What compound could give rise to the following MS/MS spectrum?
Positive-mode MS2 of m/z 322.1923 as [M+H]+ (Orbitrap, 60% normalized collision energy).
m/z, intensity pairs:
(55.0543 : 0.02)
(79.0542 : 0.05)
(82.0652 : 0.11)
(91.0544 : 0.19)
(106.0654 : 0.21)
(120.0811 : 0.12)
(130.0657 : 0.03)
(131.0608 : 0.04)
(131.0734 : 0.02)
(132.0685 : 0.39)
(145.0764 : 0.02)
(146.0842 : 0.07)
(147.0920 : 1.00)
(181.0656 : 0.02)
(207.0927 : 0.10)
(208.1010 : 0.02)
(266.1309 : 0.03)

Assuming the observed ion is [M+H]+, M is 322.1923 - 1.0073 = 321.1850 Da.
Formula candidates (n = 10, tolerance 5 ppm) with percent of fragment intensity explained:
C17H24FN3O2 -0.7 ppm, 95%
C18H28NO2P -2.3 ppm, 33%
C20H23N3O +2.8 ppm, 100%
C10H24FN9S -2.9 ppm, 49%
C10H21F2N9O +4.1 ppm, 54%
Fragment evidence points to C20H23N3O; deviation +2.8 ppm, 11 rings plus double bonds.
Main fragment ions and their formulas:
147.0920 C9H11N2+, loss of C11H13NO
146.0842 C9H10N2+, loss of C11H14NO
132.0685 C8H8N2+, loss of C12H16NO
91.0544 C7H7+, loss of C13H17N3O; benzyl/tropylium
82.0652 C5H8N+, loss of C15H16N2O
Annotated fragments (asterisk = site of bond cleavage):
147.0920 *Nc1cn(C)c2ccccc12
146.0842 *Nc1cn(C)c2ccccc12
132.0685 *Nc1cn(*)c2ccccc12
91.0544 *Cc1ccccc1
The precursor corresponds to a C20H23N3O species with structure CC(CCc1ccccc1)NC(=O)Nc1cn(C)c2ccccc12.
